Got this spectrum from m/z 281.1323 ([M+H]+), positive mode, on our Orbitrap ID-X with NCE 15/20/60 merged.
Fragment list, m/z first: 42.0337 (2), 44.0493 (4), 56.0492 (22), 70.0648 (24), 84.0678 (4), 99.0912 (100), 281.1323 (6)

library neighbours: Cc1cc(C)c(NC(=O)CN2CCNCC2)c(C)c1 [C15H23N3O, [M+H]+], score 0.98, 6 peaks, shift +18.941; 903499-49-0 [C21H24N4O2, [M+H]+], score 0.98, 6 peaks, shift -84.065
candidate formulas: C12H14F2N6 (+0.8 ppm), C9H15F3N6O (-3.3 ppm), C19H17FO (-4.7 ppm), C13H25ClO2S (-4.8 ppm); 14 CHNOPSFCl formulas within 5 ppm
formula: C12H14F2N6
precursor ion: C12H15F2N6+
smiles: Fc1ccc(-n2nnnc2CN2CCNCC2)cc1F
